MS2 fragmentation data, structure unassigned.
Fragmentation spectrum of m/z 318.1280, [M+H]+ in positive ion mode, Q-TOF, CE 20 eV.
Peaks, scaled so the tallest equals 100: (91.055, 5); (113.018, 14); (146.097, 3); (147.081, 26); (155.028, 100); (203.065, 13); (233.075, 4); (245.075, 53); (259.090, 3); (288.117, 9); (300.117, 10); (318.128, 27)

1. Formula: C16H19N3O2S
2. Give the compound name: N-(4-{[(2-phenyloxolan-3-yl)amino]methyl}-1,3-thiazol-2-yl)acetamide
3. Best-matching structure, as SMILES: CC(=O)Nc1nc(CNC2CCOC2c2ccccc2)cs1
